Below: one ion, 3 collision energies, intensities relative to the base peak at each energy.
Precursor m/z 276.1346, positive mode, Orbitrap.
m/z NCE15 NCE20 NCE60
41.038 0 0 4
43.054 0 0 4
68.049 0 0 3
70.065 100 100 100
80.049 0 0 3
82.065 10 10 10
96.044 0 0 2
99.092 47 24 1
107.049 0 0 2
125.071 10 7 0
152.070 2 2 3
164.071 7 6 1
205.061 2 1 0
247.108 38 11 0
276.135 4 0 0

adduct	[M+H]+
fragments	247.108 C13H15N2O3+, 99.092 C5H11N2+, 82.065 C5H8N+, 70.065 C4H8N+
formula	C14H17N3O3
smiles	O=C(Nc1cccc2c1OCCO2)NC1C2CNCC21
